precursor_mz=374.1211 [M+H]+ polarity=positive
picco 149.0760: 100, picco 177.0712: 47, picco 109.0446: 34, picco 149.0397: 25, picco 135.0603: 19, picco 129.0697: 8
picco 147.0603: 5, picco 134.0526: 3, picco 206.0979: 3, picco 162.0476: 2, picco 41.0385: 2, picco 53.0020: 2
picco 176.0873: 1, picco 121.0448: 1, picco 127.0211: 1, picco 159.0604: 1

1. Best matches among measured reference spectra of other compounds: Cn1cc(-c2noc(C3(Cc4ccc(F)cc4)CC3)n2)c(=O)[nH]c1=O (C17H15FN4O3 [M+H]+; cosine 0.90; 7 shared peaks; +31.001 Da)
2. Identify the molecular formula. C20H20FNO3S
3. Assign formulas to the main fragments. 177.0712 C11H10FO+; 149.0760 C10H10F+; 149.0397 C9H6FO+; 147.0603 C10H8F+; 135.0603 C9H8F+; 134.0526 C9H7F+; 129.0697 C10H9+; 109.0446 C7H6F+
4. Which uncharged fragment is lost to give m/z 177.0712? C9H11NO2S
5. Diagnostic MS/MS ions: 109.0446 = fluorobenzyl
6. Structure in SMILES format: CC(=O)Oc1cc2c(s1)CCN(C(C(=O)C1CC1)c1ccccc1F)C2
7. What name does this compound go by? Prasugrel
8. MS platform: Orbitrap ID-X
9. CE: NCE 60%
